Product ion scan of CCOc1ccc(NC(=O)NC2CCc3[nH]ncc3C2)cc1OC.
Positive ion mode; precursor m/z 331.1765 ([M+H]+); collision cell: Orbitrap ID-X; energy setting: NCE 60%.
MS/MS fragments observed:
67.0539	54
72.0440	49	C3H6NO+
80.0491	152	C5H6N+
81.0443	37	C4H5N2+
81.0569	44	C5H7N+
94.0647	309	C6H8N+
95.0488	58	C6H7O+
104.0490	33	C7H6N+
105.0695	53	C8H9+
108.0440	266	C6H6NO+
109.0519	50
119.0600	24	C7H7N2+
121.0756	999	C7H9N2+
123.0675	38
137.0831	25
138.0547	72	C7H8NO2+
138.1023	33	C7H12N3+
139.0624	23
140.0702	36	C7H10NO2+
149.0705	59	C8H9N2O+
